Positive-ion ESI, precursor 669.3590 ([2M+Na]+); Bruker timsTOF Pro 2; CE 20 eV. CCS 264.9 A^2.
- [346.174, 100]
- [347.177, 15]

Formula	C16H25N3O4
